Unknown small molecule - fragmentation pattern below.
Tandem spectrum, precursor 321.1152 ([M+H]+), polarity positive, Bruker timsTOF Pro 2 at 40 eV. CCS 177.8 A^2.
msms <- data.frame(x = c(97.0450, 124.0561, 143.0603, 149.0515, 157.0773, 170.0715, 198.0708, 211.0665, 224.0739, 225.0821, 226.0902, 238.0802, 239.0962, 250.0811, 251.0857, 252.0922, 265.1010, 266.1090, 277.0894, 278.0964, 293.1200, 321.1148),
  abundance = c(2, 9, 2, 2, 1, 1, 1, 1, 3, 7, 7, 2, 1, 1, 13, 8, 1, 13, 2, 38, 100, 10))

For [M+H]+ the neutral molecule weighs 321.1152 - 1.0073 = 320.1079.
Considering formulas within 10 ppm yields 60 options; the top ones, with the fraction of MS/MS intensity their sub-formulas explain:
C12H21ClN4O2S +1.7 ppm, 87%
C18H13FN4O +1.8 ppm, 92%
C11H21N4O3PS +2.3 ppm, 88%
C10H14F6N4O +2.3 ppm, 84%
C8H11F3N10O +3.1 ppm, 87%
Looks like C18H13FN4O is the answer: fragments fit, +1.8 ppm, RDBE 14.
Fragment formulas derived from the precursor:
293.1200 C17H14FN4+, loss of carbon monoxide (CO)
226.0902 C14H11FN2+, loss of C4H3N2O
225.0821 C14H10FN2+, loss of C4H4N2O
Observed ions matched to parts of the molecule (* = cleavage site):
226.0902 *c1ccc(-c2nc3cc(F)ccc3n2C)cc1
225.0821 *c1ccc(-c2nc3cc(F)ccc3n2C)cc1
Spectrum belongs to 5-fluoro-1-methyl-2-[4-(pyrazin-2-yloxy)phenyl]-1H-1,3-benzodiazole (C18H13FN4O); structure given as c1cc(Oc2cnccn2)ccc1-c1nc2cc(F)ccc2n1C.
